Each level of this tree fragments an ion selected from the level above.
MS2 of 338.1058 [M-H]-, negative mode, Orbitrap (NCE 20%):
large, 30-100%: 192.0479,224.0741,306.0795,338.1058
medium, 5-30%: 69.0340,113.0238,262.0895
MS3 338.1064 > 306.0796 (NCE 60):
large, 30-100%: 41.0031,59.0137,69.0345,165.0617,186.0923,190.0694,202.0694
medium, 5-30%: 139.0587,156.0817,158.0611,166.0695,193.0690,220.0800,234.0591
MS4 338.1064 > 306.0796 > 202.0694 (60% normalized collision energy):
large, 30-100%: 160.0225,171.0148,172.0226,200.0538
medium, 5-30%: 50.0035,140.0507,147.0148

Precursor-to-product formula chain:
C16H20NO5S- -(CH4O)-> C15H16NO4S- -(C3H4O4)-> C12H12NS-
What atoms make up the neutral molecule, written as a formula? C16H21NO5S. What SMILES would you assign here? COC(=O)c1c(NC(=O)CCCC(=O)O)sc2c1CCCCC2.
